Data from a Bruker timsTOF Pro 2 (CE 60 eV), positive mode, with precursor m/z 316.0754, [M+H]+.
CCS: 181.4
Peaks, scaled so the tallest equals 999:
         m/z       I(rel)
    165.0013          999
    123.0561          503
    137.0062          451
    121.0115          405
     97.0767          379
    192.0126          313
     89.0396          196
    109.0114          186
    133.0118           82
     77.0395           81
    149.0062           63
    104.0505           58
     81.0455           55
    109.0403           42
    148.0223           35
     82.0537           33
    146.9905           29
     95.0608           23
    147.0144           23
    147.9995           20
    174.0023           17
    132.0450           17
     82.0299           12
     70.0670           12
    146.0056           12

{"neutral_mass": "315.0678", "precursor_ion": "C15H14N3O3S+", "fragments": "192.0126 C9H6NO2S+, 133.0118 C8H5S+, 123.0561 C6H7N2O+, 97.0767 C5H9N2+, 77.0395 C6H5+", "diagnostic_ions": "77.0395 = phenyl", "formula": "C15H13N3O3S", "rdbe": "11", "groups": "carboxylic acid; amide; benzene ring; thiophene; pyrazole", "smiles": "Cc1cc(C(=O)Nc2ccc3sc(C(=O)O)cc3c2)n(C)n1"}
